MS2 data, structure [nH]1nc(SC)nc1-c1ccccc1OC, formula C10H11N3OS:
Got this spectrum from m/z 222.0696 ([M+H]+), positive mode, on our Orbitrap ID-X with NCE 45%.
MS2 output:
207.046 999 C9H9N3OS+
89.017 882
145.052 780
162.066 439 C8H8N3O+
206.038 334 C9H8N3OS+
43.029 299
107.049 259 C7H7O+
174.066 254 C9H8N3O+
222.070 240 C10H12N3OS+
120.044 214
134.060 176
88.009 150
